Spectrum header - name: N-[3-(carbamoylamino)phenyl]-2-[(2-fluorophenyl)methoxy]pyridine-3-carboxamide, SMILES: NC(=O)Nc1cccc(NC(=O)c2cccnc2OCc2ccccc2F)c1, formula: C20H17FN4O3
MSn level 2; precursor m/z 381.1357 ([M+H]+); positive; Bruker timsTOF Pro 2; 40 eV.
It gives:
strong (>30%): 109.045 [C7H6F+] 122.024
medium (5-30%): 147.057 147.070 296.133 346.107 363.125 [C20H16FN4O2+]
weak (<5%): 110.059 [C6H8NO+] 164.082 217.114 224.083 328.090 [C20H11FN3O+]
Collision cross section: 268.4
